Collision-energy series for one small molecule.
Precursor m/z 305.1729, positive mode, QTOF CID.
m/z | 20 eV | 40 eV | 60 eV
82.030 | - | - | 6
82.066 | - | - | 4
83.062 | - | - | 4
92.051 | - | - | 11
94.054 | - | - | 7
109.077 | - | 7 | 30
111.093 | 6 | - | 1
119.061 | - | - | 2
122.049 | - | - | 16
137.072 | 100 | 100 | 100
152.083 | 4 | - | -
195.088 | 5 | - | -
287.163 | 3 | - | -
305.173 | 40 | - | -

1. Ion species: [M+H]+
2. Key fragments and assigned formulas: 137.072 C7H9N2O+; 109.077 C6H9N2+; 92.051 C6H6N+
3. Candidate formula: C14H20N6O2
4. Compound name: 3-ethyl-1-methyl-N-{[(2R,5S)-5-(1H-1,2,4-triazol-5-yl)oxolan-2-yl]methyl}-1H-pyrazole-4-carboxamide
5. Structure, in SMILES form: C(=O)(NCC1CCC(c2ncn[nH]2)O1)c1cn(C)nc1CC
